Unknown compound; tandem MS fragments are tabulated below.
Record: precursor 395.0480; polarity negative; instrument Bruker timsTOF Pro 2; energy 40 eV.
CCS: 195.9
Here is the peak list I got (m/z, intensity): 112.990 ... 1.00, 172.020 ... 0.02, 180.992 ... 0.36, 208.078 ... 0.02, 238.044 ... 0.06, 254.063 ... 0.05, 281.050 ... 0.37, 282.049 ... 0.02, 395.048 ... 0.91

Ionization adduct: [M-H]-. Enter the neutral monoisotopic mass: 396.0560. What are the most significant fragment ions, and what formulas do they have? 281.050 C14H9N4OS-, 238.044 C13H8N3S-, 112.990 C4H2ClN2-. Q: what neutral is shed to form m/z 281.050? C4H3ClN2. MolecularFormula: C18H13ClN6OS. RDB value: 15. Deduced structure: Cn1ccnc1-c1sc(NC(=O)c2ncncc2Cl)nc1-c1ccccc1.
